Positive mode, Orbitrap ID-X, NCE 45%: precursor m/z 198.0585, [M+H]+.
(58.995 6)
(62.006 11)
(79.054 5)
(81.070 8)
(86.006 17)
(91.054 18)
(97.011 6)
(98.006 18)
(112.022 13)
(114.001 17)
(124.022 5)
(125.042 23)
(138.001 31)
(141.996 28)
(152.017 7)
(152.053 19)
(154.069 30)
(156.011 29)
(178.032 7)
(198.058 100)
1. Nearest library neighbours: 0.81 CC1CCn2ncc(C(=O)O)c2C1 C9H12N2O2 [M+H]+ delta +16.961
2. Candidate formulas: C7H5F2N5 (-0.4 ppm), C9H11NO2S (+0.9 ppm), C6H12FNO3S (-4.9 ppm)
3. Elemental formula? C9H11NO2S
4. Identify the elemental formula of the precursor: C9H12NO2S+
5. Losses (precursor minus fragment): CO2 (carbon dioxide) to 154.069, CH2O2 (formic acid (or H2O + CO)) to 152.053
6. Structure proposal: O=C(O)c1scnc1C1CCCC1
